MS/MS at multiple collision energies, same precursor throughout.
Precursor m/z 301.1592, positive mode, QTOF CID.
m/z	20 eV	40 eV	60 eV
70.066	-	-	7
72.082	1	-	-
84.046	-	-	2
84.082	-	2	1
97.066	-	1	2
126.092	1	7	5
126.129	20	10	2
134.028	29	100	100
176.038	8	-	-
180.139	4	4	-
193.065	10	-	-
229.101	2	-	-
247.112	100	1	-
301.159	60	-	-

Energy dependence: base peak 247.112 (C10H19N2O3S+) at low CE -> 134.028 (C4H8NO2S+) at high CE.
1. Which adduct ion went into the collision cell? [M+H]+
2. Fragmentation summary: 247.112 C10H19N2O3S+, 134.028 C4H8NO2S+, 126.129 C8H16N+
3. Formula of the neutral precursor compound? C14H24N2O3S
4. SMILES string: O=C(CCN1CCCS1(=O)=O)N(C1CCC1)C1CCC1
